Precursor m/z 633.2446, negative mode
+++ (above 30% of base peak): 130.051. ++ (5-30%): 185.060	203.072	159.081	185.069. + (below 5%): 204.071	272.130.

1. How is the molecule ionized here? [2M-H]-
2. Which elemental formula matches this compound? C17H19NO5
3. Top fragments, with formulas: 185.060 C12H9O2-, 159.081 C11H11O-, 130.051 C5H8NO3-
4. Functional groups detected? carboxylic acid; amide; benzene ring; morpholine; furan
5. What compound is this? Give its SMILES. Cc1ccc2c(CC(=O)N3CCOCC3C(=O)O)coc2c1C
6. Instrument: Bruker timsTOF Pro 2
7. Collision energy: 60 eV
8. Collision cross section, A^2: 238.4
